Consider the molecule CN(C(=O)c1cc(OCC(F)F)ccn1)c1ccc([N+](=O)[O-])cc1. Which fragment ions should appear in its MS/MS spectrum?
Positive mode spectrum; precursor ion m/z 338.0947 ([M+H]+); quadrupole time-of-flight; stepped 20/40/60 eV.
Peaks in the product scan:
large, >30% at m/z 158.042 / 338.095.
medium, 5-30% at m/z 76.018 / 96.025 / 186.037.
small, <5% at m/z 83.029 / 93.021 / 136.064 / 138.036 / 176.053.
CCS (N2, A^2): 170.0
